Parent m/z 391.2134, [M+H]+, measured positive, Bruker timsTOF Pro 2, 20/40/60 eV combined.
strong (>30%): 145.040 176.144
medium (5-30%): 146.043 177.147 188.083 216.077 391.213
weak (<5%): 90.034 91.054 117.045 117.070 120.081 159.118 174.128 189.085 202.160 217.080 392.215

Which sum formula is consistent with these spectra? C23H26N4O2. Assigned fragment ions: 216.077 C11H10N3O2+; 202.160 C14H20N+; 188.083 C10H10N3O+; 176.144 C12H18N+; 145.040 C8H5N2O+. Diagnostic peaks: 91.054 = benzyl/tropylium. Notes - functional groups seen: amide; benzene ring; pyrrolidine; pyrazole. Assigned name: N-[1-(3,3-dimethyl-4-phenylpyrrolidin-1-yl)-1-oxopropan-2-yl]-2H-indazole-3-carboxamide. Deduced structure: C(C)(NC(=O)c1[nH]nc2ccccc12)C(=O)N1CC(c2ccccc2)C(C)(C)C1.
